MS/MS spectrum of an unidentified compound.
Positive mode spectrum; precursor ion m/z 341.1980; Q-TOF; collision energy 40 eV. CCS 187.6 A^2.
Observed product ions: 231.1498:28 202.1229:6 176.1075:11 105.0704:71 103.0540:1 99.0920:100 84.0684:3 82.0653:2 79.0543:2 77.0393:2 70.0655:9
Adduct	[M+H]+
Neutral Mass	340.1899
Formula	C19H24N4O2
Rdbe	10
Smiles	Cc1ccccc1CC(=O)N1CCN(Cc2nc(C3CC3)no2)CC1
